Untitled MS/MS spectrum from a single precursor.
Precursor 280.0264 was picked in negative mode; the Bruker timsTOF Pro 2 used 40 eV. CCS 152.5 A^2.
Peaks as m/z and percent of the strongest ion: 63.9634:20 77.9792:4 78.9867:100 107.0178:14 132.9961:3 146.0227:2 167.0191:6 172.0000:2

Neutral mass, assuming [M-H]-: 280.0264 + 1.0073 = 281.0337 Da.
Only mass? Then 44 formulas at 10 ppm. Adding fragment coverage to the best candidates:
C10H10F3NO3S +1.2 ppm, 100%
C7H12ClN5O3S -4.5 ppm, 100%
C13H9F2NO2S +5.2 ppm, 100%
C10H13F2NO2S2 -6.8 ppm, 100%
C12H11NO5S -7.5 ppm, 100%
Both C10H10F3NO3S and C12H11NO5S account for the product ions equally. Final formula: C10H10F3NO3S (+1.2 ppm, RDBE 5).
Candidate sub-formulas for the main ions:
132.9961 C4H5O3S-, loss of C6H4F3N
107.0178 C3H7O2S-, loss of C7H2F3NO
78.9867 CH3O2S-, loss of C9H6F3NO
63.9634 O2S-, loss of C10H9F3NO
Annotation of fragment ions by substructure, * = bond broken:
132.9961 *C(=O)CS(=O)(=O)CC
107.0178 *CS(=O)(=O)CC
Final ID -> CCS(=O)(=O)CC(=O)Nc1ccc(F)c(F)c1F | C10H10F3NO3S
